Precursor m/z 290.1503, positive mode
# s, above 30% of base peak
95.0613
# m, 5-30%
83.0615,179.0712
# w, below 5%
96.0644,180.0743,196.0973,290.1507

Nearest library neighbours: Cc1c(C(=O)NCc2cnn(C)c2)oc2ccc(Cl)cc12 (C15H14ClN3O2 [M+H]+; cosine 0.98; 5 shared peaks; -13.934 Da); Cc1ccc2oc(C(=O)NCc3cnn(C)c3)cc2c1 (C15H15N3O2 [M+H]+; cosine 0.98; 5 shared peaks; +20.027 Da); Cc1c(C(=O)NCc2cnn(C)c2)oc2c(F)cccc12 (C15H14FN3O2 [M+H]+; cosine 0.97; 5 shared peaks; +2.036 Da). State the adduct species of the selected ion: [M+H]+. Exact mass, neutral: 289.1426. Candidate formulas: C15H19N3O3 (+1.3 ppm), C13H21F2N3S (+2.1 ppm), C11H23F3NO2P (+4.1 ppm), C9H20N7O2P (+4.9 ppm); 19 CHNOPSFCl formulas within 10 ppm. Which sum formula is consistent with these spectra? C15H19N3O3. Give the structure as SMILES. COc1ccc(OCCC(=O)NCc2c[nH]nc2C)cc1. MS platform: Bruker timsTOF Pro 2. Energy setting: 20 eV. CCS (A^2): 160.7.
